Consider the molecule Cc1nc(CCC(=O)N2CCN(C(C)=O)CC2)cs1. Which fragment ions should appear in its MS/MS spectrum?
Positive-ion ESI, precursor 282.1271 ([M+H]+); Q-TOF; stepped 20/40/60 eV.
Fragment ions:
major (> 30 %): 112.022, 126.038, 154.033
moderate (5–30 %): 70.995, 85.011, 156.029, 282.127
Ion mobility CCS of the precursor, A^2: 162.3
